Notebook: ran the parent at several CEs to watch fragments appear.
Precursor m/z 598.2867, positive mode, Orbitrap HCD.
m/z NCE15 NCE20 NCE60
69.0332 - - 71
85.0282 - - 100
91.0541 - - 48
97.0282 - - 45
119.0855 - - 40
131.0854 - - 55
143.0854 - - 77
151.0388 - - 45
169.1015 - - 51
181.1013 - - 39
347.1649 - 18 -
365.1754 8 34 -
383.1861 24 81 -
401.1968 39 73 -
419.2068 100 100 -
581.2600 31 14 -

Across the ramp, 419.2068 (C23H31O7+) is the base peak at the low end and 85.0282 (C4H5O2+) at the high end.
Q: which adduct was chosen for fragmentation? [M+NH4]+
Can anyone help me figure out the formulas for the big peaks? 581.2600 C29H41O12+, 419.2068 C23H31O7+, 401.1968 C23H29O6+, 383.1861 C23H27O5+, 365.1754 C23H25O4+, 347.1649 C23H23O3+, 151.0388 C8H7O3+, 143.0854 C11H11+
Which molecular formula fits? C29H40O12
Likely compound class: Steroids and steroid derivatives / Steroidal glycosides
Predicted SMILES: CC12CCC3C(CCC4(OC5OC(CO)C(O)C(O)C5O)C5OC5CCC34O)C1(O)CC(O)C2c1ccc(=O)oc1
